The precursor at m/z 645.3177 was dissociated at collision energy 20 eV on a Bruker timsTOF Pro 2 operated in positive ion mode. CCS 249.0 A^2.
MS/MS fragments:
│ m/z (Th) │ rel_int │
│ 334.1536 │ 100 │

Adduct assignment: [2M+Na]+
Formula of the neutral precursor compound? C18H21N3O2
Precursor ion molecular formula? C36H42N6NaO4+
Annotate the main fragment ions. 334.1536 C18H21N3NaO2+
